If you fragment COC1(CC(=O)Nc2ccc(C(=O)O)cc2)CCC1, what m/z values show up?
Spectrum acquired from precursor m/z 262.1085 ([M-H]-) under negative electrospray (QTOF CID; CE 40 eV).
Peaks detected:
92.0512 100 C6H6N-
93.0337 4 C6H5O-
118.0295 44 C7H4NO-
136.0406 18 C7H6NO2-
162.0191 21 C8H4NO3-
234.0763 3 C12H12NO4-
